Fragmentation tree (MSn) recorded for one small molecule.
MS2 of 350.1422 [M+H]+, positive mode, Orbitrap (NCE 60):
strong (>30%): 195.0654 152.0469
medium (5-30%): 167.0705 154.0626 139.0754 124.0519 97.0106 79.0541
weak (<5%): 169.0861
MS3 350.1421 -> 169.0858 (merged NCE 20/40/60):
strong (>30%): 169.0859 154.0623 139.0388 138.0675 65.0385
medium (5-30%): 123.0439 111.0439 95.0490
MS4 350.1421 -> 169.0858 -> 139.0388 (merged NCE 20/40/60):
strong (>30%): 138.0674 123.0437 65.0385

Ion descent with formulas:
C18H24NO4S+ -(C9H11NOS)-> C9H13O3+ -(C2H6)-> C7H7O3+
FORMULA: C18H23NO4S
SMILES: C(NC(=O)c1cc(OC)c(OC)c(OC)c1)C(C)(C)c1ccsc1
